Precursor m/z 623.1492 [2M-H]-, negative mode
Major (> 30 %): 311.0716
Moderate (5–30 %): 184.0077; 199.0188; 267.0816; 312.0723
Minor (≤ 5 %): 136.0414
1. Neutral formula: C13H16N2O5S
2. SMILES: NC(=O)c1ccc(S(=O)(=O)N2CCC(CC(=O)O)C2)cc1
3. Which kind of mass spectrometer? Bruker timsTOF Pro 2
4. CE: stepped 20/40/60 eV
5. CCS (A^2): 229.9
